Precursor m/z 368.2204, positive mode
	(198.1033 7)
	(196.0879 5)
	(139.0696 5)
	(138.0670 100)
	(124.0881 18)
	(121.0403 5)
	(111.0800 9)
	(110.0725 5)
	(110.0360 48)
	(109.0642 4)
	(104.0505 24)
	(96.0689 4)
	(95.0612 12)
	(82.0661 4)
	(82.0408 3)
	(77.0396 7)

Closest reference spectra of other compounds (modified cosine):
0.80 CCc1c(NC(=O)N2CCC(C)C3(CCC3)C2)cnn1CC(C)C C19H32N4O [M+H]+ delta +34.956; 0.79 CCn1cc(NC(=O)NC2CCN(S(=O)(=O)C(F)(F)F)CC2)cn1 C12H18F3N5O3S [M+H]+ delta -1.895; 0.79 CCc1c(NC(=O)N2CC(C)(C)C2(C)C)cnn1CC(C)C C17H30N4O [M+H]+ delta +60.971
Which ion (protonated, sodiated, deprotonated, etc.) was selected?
[M+H]+
Molecular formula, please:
C19H25N7O
Structure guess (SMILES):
CCc1c(NC(=O)C(C)n2nnc(-c3ccccc3)n2)cnn1CC(C)C
Which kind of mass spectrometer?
Bruker timsTOF Pro 2
Collision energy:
60 eV
Collision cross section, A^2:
196.8
